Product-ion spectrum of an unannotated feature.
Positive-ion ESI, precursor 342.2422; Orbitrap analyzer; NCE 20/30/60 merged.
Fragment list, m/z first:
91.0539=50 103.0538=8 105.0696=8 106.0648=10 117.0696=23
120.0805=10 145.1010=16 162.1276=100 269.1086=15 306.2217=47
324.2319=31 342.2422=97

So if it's [M+H]+, the molecule itself is 342.2422 - 1.0073 = 341.2349 Da.
Candidates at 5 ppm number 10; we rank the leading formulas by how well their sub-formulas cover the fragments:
C22H31NO2 -1.6 ppm, 80%
C15H28FN7O +2.9 ppm, 71%
C15H31N7S -3.6 ppm, 71%
With C22H31NO2, the peak at m/z 324.2319 becomes C22H30NO+; with C15H31N7S it stays unassigned.
The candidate C22H31NO2 wins on explained fragment intensity; error -1.6 ppm, RDBE 8.
Fragment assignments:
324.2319 C22H30NO+, loss of water (H2O)
306.2217 C22H28N+, loss of two waters (H4O2)
162.1276 C11H16N+, loss of C11H16O2
117.0696 C9H9+, loss of C13H23NO2
91.0539 C7H7+, loss of C15H25NO2; benzyl/tropylium
Which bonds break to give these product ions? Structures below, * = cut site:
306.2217 *C(c1ccccc1)C(CCC)NC(CCC)C(*)c1ccccc1
This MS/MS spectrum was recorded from CCCC(NC(CCC)C(O)c1ccccc1)C(O)c1ccccc1, which has the formula C22H31NO2.
